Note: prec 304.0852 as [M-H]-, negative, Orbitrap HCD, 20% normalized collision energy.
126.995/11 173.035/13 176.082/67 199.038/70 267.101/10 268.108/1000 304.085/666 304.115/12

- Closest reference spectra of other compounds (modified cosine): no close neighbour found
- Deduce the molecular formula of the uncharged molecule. C15H16ClN3O2
- Top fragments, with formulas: 268.108 C15H14N3O2-, 199.038 C10H5N3O2-, 176.082 C9H10N3O-
- Characteristic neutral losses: ClH (hydrogen chloride) to 268.108
- Structure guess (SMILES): O=C(Nc1cc(C2CCCC2)[nH]n1)c1cc(O)ccc1Cl
